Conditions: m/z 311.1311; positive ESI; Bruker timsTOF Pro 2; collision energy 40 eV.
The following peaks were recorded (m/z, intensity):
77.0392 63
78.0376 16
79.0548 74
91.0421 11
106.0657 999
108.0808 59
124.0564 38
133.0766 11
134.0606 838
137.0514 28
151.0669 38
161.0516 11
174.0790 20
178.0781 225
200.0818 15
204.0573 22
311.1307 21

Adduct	[M+H]+
Formula	C17H15FN4O
Smiles	Cc1ccc(C(=O)Nc2ccnn2-c2cccc(F)c2)c(C)n1
Name	N-[1-(3-fluorophenyl)-1H-pyrazol-5-yl]-2,6-dimethylpyridine-3-carboxamide
